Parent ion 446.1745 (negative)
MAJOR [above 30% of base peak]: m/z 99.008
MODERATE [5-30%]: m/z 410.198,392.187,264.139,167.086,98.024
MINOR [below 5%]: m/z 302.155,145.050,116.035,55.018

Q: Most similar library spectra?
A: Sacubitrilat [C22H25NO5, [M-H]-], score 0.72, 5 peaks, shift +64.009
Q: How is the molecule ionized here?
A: [M+Cl]-
Q: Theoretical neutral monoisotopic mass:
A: 411.2046
Q: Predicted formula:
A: C24H29NO5
Q: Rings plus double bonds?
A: 11
Q: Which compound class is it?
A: Benzene and substituted derivatives / Biphenyls and derivatives
Q: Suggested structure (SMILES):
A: CCOC(=O)C(C)CC(Cc1ccc(-c2ccccc2)cc1)NC(=O)CCC(=O)O
Q: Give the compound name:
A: Sacubitril
Q: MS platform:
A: Orbitrap ID-X
Q: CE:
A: NCE 30
